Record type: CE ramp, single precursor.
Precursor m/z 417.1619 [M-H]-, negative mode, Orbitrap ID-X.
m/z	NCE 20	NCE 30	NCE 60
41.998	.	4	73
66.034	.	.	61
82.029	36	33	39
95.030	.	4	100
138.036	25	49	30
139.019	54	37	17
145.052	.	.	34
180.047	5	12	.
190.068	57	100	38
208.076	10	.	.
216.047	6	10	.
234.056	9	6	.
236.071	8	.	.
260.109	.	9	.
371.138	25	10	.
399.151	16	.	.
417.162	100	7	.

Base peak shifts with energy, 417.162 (C25H22FN2O3-) first, then 95.030 (C6H4F-) at the top of the ramp.
Question: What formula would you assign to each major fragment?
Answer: 399.151 C25H20FN2O2-; 208.076 C14H10NO-; 190.068 C11H9FNO-; 180.047 C9H7FNO2-; 138.036 C7H5FNO-; 95.030 C6H4F-; 82.029 C4H4NO-; 66.034 C4H4N-
Question: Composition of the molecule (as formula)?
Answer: C25H23FN2O3
Question: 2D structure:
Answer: O=C(NCc1ccc(-c2ccccc2)cc1)C1CC(O)CN1C(=O)c1ccc(F)cc1
